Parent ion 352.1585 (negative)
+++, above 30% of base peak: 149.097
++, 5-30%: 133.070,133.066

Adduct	[M-H]-
Neutral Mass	353.1661
Formula	C18H27NO4S
Fragments	149.097 C10H13O-; 133.066 C9H9O-
Smiles	CC(C)(C)c1ccc(OCCNC(=O)CC2CCS(=O)(=O)C2)cc1
Name	N-[2-(4-tert-butylphenoxy)ethyl]-2-(1,1-dioxo-1lambda6-thiolan-3-yl)acetamide
Instrument	Bruker timsTOF Pro 2
Collision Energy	60 eV
Ccs	198.1
